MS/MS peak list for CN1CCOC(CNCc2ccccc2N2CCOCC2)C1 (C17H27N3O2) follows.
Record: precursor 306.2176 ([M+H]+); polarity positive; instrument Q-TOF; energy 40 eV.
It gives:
strong (>30%): 146.0975 [C10H12N+] 148.1134 [C10H14N+] 176.1081 [C11H14NO+]
medium (5-30%): 117.0592 [C8H7N+] 118.0660 [C8H8N+] 120.0820 [C8H10N+] 131.0739 [C9H9N+] 132.0811 [C9H10N+] 133.0893 [C9H11N+] 134.0969 [C9H12N+]
weak (<5%): 91.0547 [C7H7+] 130.0662 [C9H8N+]
Ion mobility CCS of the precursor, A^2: 172.0
